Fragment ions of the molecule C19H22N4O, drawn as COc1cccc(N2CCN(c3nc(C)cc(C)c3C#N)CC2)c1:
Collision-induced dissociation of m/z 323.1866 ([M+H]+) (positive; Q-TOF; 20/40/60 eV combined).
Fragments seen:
77.0389 51
104.0501 48
106.0658 116
107.0732 79
118.0662 61
119.0729 68
131.0613 61
134.0603 37
135.0686 97
150.0922 166
174.1034 999
176.1076 74
200.1188 53
323.1871 495
